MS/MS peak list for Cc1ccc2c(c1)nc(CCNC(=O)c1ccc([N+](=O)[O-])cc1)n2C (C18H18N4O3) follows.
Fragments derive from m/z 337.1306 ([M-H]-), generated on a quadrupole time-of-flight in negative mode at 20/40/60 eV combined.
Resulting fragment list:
92.026 2
122.025 5
144.069 61
159.093 37
165.030 100
178.038 4
337.131 21
